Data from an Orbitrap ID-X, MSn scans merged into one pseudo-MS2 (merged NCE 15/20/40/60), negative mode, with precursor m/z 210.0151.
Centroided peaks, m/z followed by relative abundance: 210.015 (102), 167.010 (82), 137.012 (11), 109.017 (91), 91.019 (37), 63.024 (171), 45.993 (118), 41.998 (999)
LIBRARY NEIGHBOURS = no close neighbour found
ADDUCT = [M-H]-
CANDIDATE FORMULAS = C5H7F2N3O2S (-1.6 ppm), C7H5N3O5 (-2.6 ppm), C8H6FN3OS (+3.9 ppm), C6H11FNO2PS (-4.0 ppm); 7 CHNOPSFCl formulas within 5 ppm
FORMULA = C7H5N3O5
PRECURSOR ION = C7H4N3O5-
NEUTRAL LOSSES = CHNO (isocyanic acid) to 167.010
CLASS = Benzenoids > Benzene and substituted derivatives > Nitrobenzenes
GROUPS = amide; nitro; benzene ring
SMILES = NC(=O)c1cc([N+](=O)[O-])cc([N+](=O)[O-])c1
NAME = 3,5-Dinitrobenzamide
